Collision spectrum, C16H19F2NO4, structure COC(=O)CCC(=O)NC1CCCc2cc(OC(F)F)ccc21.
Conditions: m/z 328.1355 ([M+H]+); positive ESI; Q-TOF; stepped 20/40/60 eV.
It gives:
strong (>30%): 147.081 197.078
medium (5-30%): 100.039 107.049 109.045 115.039 128.062 129.070 132.062 149.077
weak (<5%): 87.044 91.055 119.086 127.055 157.046 157.067
